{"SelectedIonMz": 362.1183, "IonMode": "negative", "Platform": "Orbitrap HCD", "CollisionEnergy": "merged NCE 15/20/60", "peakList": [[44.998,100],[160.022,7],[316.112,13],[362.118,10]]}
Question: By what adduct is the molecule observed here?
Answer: [M+HCOO]-
Question: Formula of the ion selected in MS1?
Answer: C17H20N3O4S-
Question: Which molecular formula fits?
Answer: C16H19N3O2S
Question: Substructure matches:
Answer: urea; pyridine; thiophene
Question: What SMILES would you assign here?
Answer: C1COCCC1NC(=O)NCc1ccnc(-c2cccs2)c1
